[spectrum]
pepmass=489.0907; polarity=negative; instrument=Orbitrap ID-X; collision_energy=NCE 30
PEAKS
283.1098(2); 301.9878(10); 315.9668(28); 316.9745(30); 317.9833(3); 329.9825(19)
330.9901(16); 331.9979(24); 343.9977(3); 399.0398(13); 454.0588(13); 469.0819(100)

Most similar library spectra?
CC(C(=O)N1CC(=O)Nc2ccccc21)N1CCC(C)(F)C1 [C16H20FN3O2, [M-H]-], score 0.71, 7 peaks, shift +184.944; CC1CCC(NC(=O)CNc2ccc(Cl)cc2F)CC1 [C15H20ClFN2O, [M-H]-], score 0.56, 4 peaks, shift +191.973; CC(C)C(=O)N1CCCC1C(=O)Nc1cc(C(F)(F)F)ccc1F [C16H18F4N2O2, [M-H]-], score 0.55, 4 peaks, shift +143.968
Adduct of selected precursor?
[M-H]-
Formulas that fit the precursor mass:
C24H25Cl2N2O3P (0.0 ppm), C23H21Cl2FN4O3 (+1.0 ppm), C13H27Cl2F3N6O2S2 (+2.8 ppm); 262 CHNOPSFCl formulas within 5 ppm
MolecularFormula:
C23H21Cl2FN4O3
Chemical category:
Benzodiazines
Substructure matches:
amide, methoxy, aniline nitrogen, benzene ring, piperidine, pyrimidine, aryl fluoride
2D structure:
O(c1cc2c(Nc3ccc(Cl)c(Cl)c3F)ncnc2cc1OC)C1CCN(C(=O)C=C)CC1
Common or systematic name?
Poziotinib
